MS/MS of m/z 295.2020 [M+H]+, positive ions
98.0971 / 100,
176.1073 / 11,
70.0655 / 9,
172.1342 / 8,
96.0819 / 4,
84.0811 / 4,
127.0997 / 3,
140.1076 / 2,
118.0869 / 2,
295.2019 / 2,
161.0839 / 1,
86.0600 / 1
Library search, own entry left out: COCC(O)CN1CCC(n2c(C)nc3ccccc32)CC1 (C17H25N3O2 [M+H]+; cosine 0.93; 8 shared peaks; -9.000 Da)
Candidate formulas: C9H26N8OS (-1.0 ppm), C16H26N2O3 (+1.3 ppm), C14H31O4P (-4.3 ppm), C10H27N6O2P (+4.8 ppm), C14H25F3N2O (+9.6 ppm); 13 CHNOPSFCl formulas within 10 ppm
Formula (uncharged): C16H26N2O3
Report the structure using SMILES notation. COCC(O)CN1CCC(Nc2cccc(OC)c2)CC1
Instrument: Bruker timsTOF Pro 2
Energy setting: 40 eV
CCS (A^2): 175.6
